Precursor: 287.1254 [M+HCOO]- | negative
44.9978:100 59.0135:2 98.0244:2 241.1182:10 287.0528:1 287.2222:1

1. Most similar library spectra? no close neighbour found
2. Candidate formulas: C11H18N2O4 (+2.2 ppm), C8H19FN2O5 (-2.5 ppm), C9H20F2N2OS (+3.1 ppm), C12H14N6 (-3.3 ppm), C14H17F3 (-4.3 ppm)
3. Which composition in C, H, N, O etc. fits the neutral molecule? C11H18N2O4
4. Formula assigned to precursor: C12H19N2O6-
5. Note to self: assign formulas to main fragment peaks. 241.1182 C11H17N2O4-; 44.9978 CHO2-
6. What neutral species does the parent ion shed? CH2O2 (formic acid from the adduct) to 241.1182
7. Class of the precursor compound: Organic acids and derivatives > Carboxylic acids and derivatives > Carboxylic acid derivatives
8. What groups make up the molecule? amide; imide
9. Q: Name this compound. UNII-73HDP58ZFK
10. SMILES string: CC(=O)N(O)CCCCCN1C(=O)CCC1=O
11. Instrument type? Orbitrap ID-X
12. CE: 15% (normalized)
